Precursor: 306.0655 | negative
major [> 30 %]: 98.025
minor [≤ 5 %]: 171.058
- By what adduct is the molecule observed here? [M+Cl]-
- Formula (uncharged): C14H13N3O3
- Peak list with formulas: 98.025 C4H4NO2-
- From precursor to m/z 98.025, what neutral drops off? C10H9ClN2O
- Give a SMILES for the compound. N#Cc1cccc(NC(=O)CCN2C(=O)CCC2=O)c1
- Which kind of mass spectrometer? Bruker timsTOF Pro 2
- CE: 40 eV
- Collision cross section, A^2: 237.4
